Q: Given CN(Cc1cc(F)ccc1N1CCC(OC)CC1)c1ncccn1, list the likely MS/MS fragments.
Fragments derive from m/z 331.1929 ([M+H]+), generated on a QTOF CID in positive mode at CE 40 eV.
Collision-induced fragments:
faint (below 5%) | 109.046 [C7H6F+], 124.057 [C7H7FN+], 148.057 [C9H7FN+], 175.081 [C11H10FN+], 188.088 [C12H11FN+], 222.130 [C13H17FNO+]
moderate (5-30%) | 149.064 [C9H8FN+]
intense (above 30% of base peak) | 136.056 [C8H7FN+], 164.088 [C10H11FN+], 190.103 [C12H13FN+]
